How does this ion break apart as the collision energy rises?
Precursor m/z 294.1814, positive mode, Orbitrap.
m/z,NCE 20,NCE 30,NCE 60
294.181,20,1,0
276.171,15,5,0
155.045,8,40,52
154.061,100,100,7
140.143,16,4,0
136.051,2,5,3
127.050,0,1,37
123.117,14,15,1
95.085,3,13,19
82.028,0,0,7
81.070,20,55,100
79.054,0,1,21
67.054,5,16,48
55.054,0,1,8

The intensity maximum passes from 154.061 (C6H8N3O2+) at low energy to 81.070 (C6H9+) at high energy.
{"adduct": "[M+H]+", "fragments": "276.171 C15H22N3O2+, 154.061 C6H8N3O2+, 140.143 C9H18N+, 123.117 C9H15+, 95.085 C7H11+, 81.070 C6H9+, 79.054 C6H7+, 67.054 C5H7+", "formula": "C15H23N3O3", "smiles": "COc1ccc(C(=O)NC(CCO)C2CCCCC2)nn1"}
